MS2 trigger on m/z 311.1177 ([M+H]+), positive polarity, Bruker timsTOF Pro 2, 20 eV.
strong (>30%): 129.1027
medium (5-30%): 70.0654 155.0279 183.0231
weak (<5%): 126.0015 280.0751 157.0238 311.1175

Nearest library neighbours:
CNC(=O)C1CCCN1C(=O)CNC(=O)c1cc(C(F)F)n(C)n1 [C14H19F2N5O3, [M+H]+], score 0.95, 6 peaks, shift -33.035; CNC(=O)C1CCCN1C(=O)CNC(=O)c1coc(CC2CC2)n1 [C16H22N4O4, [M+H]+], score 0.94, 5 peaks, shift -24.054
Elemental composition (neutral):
C13H18N4O3S
Assign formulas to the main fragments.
155.0279 C6H7N2OS+, 129.1027 C6H13N2O+, 70.0654 C4H8N+
Mass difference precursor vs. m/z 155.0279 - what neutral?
C7H12N2O2
Enter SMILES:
CNC(=O)C1CCCN1C(=O)CNC(=O)c1cc(C)sn1
What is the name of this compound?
5-methyl-N-{2-[2-(methylcarbamoyl)pyrrolidin-1-yl]-2-oxoethyl}-1,2-thiazole-3-carboxamide
